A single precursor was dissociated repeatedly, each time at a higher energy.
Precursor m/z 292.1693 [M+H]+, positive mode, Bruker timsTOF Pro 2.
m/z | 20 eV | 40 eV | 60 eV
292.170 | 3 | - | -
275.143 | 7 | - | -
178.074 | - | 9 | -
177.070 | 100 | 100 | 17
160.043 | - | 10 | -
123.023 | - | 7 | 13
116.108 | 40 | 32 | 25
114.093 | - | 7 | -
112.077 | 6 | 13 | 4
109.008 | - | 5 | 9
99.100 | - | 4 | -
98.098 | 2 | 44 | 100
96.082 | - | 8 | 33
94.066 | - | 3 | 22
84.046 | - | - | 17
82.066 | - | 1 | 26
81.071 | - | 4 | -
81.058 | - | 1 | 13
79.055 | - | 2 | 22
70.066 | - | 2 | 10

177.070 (C6H13N2O2S+) rules the low-energy spectrum, and 98.098 (C6H12N+) rules the high-energy one.
{"fragments": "177.070 C6H13N2O2S+; 116.108 C6H14NO+; 112.077 C6H10NO+; 98.098 C6H12N+; 96.082 C6H10N+; 94.066 C6H8N+; 84.046 C4H6NO+; 82.066 C5H8N+", "formula": "C12H25N3O3S", "smiles": "CC1CN(S(=O)(=O)N2CCC(N)CC2C)CC(C)O1"}
